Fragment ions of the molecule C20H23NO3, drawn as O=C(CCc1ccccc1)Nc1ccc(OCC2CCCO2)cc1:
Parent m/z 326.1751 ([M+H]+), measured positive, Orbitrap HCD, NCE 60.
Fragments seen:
41.0384(11) [C3H5+] 43.0177(68) [C2H3O+] 55.0540(9) [C4H7+] 57.0333(8) [C3H5O+] 57.0696(33) [C4H9+] 65.0382(6) [C5H5+] 67.0538(66) [C5H7+] 70.0283(12) [C3H4NO+] 85.0644(22) [C5H9O+] 91.0538(36) [C7H7+] 94.0648(11) [C6H8N+] 105.0695(100) [C8H9+] 106.0647(8) [C7H8N+] 108.0439(12) [C6H6NO+] 109.0519(5) [C6H7NO+] 110.0596(31) [C6H8NO+] 114.0543(7) 120.0804(9) [C8H10N+] 122.0596(5) [C7H8NO+] 148.0753(5) [C9H10NO+]
